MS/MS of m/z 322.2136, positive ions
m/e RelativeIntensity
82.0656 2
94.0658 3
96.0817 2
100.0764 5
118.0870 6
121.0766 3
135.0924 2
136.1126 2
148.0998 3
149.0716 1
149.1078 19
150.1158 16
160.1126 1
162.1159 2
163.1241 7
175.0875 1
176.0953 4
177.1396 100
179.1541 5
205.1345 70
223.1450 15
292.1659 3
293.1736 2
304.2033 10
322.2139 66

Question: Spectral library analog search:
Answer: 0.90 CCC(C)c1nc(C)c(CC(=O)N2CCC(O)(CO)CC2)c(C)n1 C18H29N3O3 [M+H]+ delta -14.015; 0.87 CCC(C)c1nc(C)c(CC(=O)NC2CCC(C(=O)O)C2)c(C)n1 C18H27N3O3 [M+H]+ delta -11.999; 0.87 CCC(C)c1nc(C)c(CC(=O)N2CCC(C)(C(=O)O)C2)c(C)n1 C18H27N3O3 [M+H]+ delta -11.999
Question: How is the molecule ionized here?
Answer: [M+H]+
Question: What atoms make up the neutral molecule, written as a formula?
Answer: C17H27N3O3
Question: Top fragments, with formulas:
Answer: 205.1345 C12H17N2O+, 177.1396 C11H17N2+, 149.1078 C9H13N2+
Question: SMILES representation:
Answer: CCC(C)c1nc(C)c(CC(=O)N2CC(O)CC2CO)c(C)n1
Question: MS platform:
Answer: Bruker timsTOF Pro 2
Question: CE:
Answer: 40 eV
Question: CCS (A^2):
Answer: 183.1
